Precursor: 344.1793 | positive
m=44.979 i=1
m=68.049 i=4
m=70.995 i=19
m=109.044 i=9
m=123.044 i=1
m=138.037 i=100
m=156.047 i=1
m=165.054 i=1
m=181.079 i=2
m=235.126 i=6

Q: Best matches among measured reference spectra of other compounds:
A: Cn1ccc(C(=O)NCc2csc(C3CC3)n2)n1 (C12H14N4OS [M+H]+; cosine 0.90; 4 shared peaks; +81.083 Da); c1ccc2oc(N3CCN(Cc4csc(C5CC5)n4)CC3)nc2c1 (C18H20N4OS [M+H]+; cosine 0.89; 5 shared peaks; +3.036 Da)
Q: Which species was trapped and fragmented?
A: [M+H]+
Q: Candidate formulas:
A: C13H24F3N3O4 (+0.4 ppm), C19H25N3OS (+0.6 ppm), C17H27FNO3P (+2.2 ppm), C24H22FN (-4.7 ppm); 22 CHNOPSFCl formulas within 5 ppm
Q: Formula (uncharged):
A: C19H25N3OS
Q: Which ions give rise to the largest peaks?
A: 235.126 C13H19N2S+; 138.037 C7H8NS+; 68.049 C4H6N+
Q: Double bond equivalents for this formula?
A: 9
Q: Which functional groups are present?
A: tertiary amine, pyridine, piperidine, thiazole
Q: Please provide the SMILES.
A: Cc1cccc(OCC2CCCN(Cc3csc(C4CC4)n3)C2)n1
Q: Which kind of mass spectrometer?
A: Orbitrap ID-X
Q: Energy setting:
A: NCE 60%
